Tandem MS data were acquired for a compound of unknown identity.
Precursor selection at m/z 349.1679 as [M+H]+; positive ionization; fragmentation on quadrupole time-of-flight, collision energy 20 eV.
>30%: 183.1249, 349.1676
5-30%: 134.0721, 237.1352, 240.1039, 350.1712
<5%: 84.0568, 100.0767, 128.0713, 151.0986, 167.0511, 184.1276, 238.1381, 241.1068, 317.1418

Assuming [M+H]+, what neutral mass results? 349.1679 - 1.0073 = 348.1606 Da.
Elemental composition C17H21FN4O3 (+2.5 ppm, RDBE 9), picked from 58 formulas within 10 ppm.
Assigned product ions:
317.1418 C16H18FN4O2+, loss of methanol (CH4O)
240.1039 C12H15FNO3+, loss of C5H7N3
Fragment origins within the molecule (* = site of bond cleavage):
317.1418 *C1CC(c2nc(C)n[nH]2)N(C(=O)CCOc2ccccc2F)C1
240.1039 *C(CN(*)C(=O)CCOc1ccccc1F)OC
The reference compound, COC1CC(c2nc(C)n[nH]2)N(C(=O)CCOc2ccccc2F)C1, has the formula C17H21FN4O3.
